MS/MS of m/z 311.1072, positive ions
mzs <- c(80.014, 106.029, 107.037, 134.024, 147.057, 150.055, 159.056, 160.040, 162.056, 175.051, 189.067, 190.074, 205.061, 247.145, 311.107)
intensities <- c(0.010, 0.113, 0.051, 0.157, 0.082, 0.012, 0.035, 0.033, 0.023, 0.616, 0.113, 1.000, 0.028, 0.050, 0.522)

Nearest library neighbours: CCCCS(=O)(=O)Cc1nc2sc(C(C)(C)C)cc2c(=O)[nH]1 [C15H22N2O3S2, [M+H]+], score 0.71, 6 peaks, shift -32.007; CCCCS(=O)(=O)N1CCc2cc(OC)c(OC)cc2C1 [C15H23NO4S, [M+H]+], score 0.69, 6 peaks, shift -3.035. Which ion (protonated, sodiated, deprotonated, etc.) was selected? [M+H]+. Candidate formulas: C11H19FN2O5S (+0.2 ppm), C10H17F2N4O3P (-2.3 ppm), C14H18N2O4S (+3.9 ppm), C8H18ClF3N4O3 (-6.5 ppm), C20H13F3 (+9.6 ppm); 56 CHNOPSFCl formulas within 10 ppm. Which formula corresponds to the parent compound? C14H18N2O4S. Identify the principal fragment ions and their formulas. 190.074 C10H10N2O2+, 189.067 C10H9N2O2+, 175.051 C9H7N2O2+. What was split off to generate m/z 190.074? C4H9O2S. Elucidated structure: CCCCS(=O)(=O)Cc1nc2ccc(OC)cc2c(=O)[nH]1. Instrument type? Bruker timsTOF Pro 2. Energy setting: stepped 20/40/60 eV.
